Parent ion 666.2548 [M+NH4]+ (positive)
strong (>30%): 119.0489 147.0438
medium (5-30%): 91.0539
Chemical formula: C35H36O12
What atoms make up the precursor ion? C35H40NO12+
Annotate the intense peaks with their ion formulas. 147.0438 C9H7O2+, 119.0489 C8H7O+, 91.0539 C7H7+
Based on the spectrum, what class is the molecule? Cinnamic acids and derivatives / Hydroxycinnamic acids and derivatives
Proposed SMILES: CC1CC(OC2OC(COC(=O)C=Cc3ccc(O)cc3)C(OC(=O)C=Cc3ccc(O)cc3)C(O)C2O)Cc2cc(O)cc(O)c21
Proposed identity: feroxin B
Instrument: Orbitrap ID-X
CE: NCE 60
